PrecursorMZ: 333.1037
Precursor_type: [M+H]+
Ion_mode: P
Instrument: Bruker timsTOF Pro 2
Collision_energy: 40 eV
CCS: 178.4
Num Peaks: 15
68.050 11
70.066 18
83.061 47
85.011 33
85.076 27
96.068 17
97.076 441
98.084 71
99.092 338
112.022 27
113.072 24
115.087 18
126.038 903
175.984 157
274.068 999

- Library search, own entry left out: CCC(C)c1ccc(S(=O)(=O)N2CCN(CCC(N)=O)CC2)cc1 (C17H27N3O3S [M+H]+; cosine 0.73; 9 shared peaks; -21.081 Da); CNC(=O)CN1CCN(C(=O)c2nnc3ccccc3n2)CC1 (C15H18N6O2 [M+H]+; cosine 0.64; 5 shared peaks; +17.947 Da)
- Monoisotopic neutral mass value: 332.0977
- What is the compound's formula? C12H20N4O3S2
- Key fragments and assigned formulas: 274.068 C10H16N3O2S2+, 175.984 C5H6NO2S2+, 99.092 C5H11N2+, 98.084 C5H10N2+, 97.076 C5H9N2+, 83.061 C4H7N2+
- Anyone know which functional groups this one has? amide, tertiary amine, sulfonamide, piperazine, thiazole
- Top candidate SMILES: CNC(=O)CN1CCN(S(=O)(=O)c2sc(C)nc2C)CC1
